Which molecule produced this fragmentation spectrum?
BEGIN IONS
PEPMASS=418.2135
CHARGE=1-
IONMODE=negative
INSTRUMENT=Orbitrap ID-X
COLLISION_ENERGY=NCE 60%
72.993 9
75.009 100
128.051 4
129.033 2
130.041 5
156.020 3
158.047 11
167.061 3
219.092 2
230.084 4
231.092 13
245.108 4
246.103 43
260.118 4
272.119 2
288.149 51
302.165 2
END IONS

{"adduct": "[M-H]-", "neutral_mass": "419.2209", "fragments": "288.149 C19H18N3-; 246.103 C16H12N3-; 231.092 C16H11N2-; 75.009 C2H3O3-; 72.993 C2HO3-", "formula": "C25H29N3O3", "groups": "carboxylic acid; aniline nitrogen; benzene ring", "smiles": "CC(C)N(CCCCOCC(=O)O)c1cnc(-c2ccccc2)c(-c2ccccc2)n1"}
